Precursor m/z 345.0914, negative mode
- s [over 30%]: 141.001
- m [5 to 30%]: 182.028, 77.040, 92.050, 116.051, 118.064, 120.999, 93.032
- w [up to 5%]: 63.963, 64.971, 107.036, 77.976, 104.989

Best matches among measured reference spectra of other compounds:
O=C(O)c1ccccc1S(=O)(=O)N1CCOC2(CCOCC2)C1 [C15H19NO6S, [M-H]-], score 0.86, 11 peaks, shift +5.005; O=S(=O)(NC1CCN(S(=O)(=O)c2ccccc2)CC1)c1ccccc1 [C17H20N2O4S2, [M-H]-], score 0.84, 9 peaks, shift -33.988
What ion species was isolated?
[M-H]-
Anyone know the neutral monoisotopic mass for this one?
346.0987
Formulas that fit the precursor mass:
C17H18N2O4S (-0.1 ppm), C17H15FN2O5 (+6.3 ppm), C16H21Cl2FN2O (-8.1 ppm), C13H24ClFO5S (-8.7 ppm), C11H16FN6O4P (+9.3 ppm); 93 CHNOPSFCl formulas within 10 ppm
Q: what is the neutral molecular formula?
C17H18N2O4S
Ion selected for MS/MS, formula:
C17H17N2O4S-
Structure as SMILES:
COc1ccccc1N1CCC(NS(=O)(=O)c2ccccc2)C1=O
What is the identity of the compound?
N-[1-(2-methoxyphenyl)-2-oxopyrrolidin-3-yl]benzenesulfonamide
MS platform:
Bruker timsTOF Pro 2
CE:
60 eV
Collision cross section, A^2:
181.0
